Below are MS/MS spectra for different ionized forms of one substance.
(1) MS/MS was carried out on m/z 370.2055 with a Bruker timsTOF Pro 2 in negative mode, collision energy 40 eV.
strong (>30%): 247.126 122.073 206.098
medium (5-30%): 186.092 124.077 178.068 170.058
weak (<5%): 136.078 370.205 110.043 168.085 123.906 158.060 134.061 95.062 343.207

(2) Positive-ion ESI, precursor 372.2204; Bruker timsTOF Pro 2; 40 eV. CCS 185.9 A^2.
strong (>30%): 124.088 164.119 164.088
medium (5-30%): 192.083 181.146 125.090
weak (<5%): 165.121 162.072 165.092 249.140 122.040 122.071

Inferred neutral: 371.2128 from 370.2055 as [M-H]-, 371.2131 from 372.2204 as [M+H]+
Molecular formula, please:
C20H26FN5O
Product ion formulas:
from the [M+H]+ precursor, 192.083 C11H11FNO+, 164.088 C10H11FN+
Proposed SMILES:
CC(C)(NC(=O)C1CCN(c2ccccc2F)C1)c1nnc2n1CCCC2
